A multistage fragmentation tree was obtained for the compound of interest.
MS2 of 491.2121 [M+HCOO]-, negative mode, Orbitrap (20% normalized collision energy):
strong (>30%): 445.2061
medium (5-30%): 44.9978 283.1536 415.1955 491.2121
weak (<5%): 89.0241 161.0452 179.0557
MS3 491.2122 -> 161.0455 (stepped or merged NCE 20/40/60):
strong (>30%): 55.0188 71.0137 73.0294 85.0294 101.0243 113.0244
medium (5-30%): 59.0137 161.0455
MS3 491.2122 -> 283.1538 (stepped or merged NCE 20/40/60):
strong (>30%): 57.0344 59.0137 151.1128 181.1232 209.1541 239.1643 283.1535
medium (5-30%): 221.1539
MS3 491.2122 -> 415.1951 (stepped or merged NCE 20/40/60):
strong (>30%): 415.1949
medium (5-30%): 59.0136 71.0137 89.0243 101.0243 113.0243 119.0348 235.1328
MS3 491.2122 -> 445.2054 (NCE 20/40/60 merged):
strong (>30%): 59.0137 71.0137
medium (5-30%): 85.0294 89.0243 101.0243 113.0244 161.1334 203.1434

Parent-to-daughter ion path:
C22H35O12- -(C16H26O7)-> C6H9O5-
C22H35O12- -(C7H12O7)-> C15H23O5-
C22H35O12- -(C2H4O3)-> C20H31O9-
C22H35O12- -(CH2O2)-> C21H33O10-
{"formula": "C21H34O10", "smiles": "CC(=O)C1CC(C(C)(C)OC2OC(CO)C(O)C(O)C2O)CCC2(CO)OC(=O)CC12", "reported_from": "Atractylodes lancea, Atractylodes japonica"}
